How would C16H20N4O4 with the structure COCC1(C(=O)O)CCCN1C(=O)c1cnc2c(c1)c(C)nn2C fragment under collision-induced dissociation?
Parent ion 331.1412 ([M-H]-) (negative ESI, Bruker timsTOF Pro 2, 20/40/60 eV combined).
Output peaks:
above 30% of base peak: 253.1095; 255.1251
5-30%: 146.0727; 227.0937; 287.1516; 331.1402
below 5%: 82.0664; 213.0777; 236.0702; 237.0784; 238.0853; 251.0935
